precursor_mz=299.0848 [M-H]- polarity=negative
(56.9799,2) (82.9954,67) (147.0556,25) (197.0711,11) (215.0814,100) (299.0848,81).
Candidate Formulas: C11H16F4N2OS (+0.4 ppm), C16H16N2O2S (-3.9 ppm), C9H21N2O5PS (+4.0 ppm); 24 CHNOPSFCl formulas within 5 ppm
Formula: C16H16N2O2S
Fragments: 215.0814 C12H11N2O2-; 197.0711 C12H9N2O-; 147.0556 C8H7N2O-; 82.9954 C4H3S-
Smiles: c1(NC(=O)C2CC2)cccc(NC(=O)c2cccs2)c1C
Instrument: Orbitrap ID-X
Collision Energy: NCE 20/30/60 merged
